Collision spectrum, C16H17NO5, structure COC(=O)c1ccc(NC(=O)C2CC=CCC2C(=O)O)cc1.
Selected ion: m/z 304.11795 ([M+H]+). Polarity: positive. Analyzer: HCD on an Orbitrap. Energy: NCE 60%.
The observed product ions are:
#1 [150.05466]=999
#2 [81.06954]=914
#3 [79.05390]=895
#4 [122.05970]=679
#5 [120.04411]=427
#6 [178.04979]=335
#7 [135.04384]=213
#8 [93.05699]=152
#9 [103.01749]=125
#10 [152.07042]=94
#11 [97.06449]=85
